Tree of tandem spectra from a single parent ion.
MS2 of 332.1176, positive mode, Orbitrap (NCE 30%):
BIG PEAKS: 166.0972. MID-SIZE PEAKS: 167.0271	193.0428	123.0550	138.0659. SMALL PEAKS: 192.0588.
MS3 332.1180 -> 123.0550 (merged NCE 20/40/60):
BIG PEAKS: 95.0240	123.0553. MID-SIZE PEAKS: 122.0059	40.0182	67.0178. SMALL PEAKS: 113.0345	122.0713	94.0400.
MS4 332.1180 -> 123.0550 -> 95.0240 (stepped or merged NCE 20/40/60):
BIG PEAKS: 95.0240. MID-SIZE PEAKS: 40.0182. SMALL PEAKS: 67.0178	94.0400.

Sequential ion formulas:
C15H18N5O2S+ -(C9H11N3OS)-> C6H7N2O+ -(C2H4)-> C4H3N2O+
adduct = [M+H]+
formula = C15H17N5O2S
smiles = c1cc(C(=O)NCCn2c(C)nc3sccc3c2=O)n(CC)n1
